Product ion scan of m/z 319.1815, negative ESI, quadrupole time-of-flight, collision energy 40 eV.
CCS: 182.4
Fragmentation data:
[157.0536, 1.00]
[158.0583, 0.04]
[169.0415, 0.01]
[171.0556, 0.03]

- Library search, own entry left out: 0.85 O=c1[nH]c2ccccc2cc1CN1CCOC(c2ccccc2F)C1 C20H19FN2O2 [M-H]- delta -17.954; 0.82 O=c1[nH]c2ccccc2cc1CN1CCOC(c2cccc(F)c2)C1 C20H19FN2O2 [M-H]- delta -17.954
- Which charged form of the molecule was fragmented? [M-H]-
- Formulas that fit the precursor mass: C21H24N2O (-0.3 ppm), C13H28N4O3S (+1.8 ppm), C8H23F3N8O2 (-2.6 ppm), C19H29O2P (-5.4 ppm); 18 CHNOPSFCl formulas within 10 ppm
- Neutral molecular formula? C21H24N2O
- How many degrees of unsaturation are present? 11
- 2D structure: CC(C)(C)C(NCc1cc2ccccc2[nH]c1=O)c1ccccc1
